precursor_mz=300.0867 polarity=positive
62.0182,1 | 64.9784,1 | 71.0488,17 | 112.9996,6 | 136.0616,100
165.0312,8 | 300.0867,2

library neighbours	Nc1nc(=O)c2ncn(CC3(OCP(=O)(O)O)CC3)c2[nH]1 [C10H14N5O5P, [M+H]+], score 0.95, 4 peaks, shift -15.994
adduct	[M+H]+
neutral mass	299.0783
candidate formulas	C8H15ClFN5O4 (-0.8 ppm), C11H14ClN5O3 (+3.0 ppm), C10H14N5O4P (+3.6 ppm); 21 CHNOPSFCl formulas within 5 ppm
formula	C10H14N5O4P
precursor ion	C10H15N5O4P+
fragments	165.0312 C5H10O4P+; 136.0616 C5H6N5+; 71.0488 C4H7O+
smiles	Nc1ncc2ncn(CC3(OCP(=O)(O)O)CC3)c2n1
name	Besifovir
instrument	Orbitrap ID-X
collision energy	NCE 30
